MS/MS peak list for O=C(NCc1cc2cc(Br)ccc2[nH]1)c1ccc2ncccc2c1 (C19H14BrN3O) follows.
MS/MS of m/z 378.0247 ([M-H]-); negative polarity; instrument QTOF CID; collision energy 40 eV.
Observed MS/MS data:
Dominant (> 30 %): 171.056 / 193.960. Intermediate (5–30 %): 223.971. Minor (≤ 5 %): 78.920.
CCS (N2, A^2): 186.8
